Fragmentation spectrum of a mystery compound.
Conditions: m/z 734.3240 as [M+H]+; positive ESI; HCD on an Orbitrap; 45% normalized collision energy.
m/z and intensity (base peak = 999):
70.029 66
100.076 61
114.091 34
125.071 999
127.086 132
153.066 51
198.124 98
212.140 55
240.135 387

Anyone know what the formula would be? C40H49Cl2N5O4. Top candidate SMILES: c1(C(C)(C)C)ccc(C2=NC(C)(c3ccc(Cl)cc3)C(C)(c3ccc(Cl)cc3)N2C(=O)N2CCN(CC(=O)N3CCOCC3)CC2)c(OCC)c1.
